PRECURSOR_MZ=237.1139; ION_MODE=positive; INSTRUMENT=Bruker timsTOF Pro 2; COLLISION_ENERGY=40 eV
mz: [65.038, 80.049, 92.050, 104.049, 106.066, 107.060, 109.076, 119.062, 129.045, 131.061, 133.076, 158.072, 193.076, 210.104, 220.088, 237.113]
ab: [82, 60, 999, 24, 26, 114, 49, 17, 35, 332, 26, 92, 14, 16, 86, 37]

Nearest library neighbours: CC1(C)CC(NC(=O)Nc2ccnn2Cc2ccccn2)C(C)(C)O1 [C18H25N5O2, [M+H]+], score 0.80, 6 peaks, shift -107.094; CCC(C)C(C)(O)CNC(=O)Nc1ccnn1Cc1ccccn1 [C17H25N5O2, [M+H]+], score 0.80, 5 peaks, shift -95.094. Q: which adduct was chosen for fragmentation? [M+H]+. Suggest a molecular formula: C14H12N4. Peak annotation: 220.088 C14H10N3+, 158.072 C9H8N3+, 131.061 C8H7N2+, 107.060 C6H7N2+, 92.050 C6H6N+. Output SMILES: c1ccc(CNc2ncnc3ccccc23)nc1.
